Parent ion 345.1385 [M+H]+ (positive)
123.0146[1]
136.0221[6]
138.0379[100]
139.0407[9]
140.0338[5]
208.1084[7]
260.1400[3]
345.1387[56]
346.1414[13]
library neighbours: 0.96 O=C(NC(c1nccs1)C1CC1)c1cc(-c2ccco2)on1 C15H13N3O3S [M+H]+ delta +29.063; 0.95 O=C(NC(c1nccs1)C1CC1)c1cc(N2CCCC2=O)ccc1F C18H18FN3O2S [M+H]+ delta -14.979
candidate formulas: C17H20N4O2S (+1.5 ppm), C9H24N6O4S2 (+3.4 ppm), C13H28O6S2 (-4.4 ppm); 73 CHNOPSFCl formulas within 10 ppm
formula: C17H20N4O2S
fragments: 208.1084 C10H14N3O2+; 138.0379 C7H8NS+; 136.0221 C7H6NS+
smiles: O=C(NC(c1nccs1)C1CC1)c1cc(N2CCOCC2)ccn1
instrument: Bruker timsTOF Pro 2
collision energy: 20 eV
ccs: 184.7
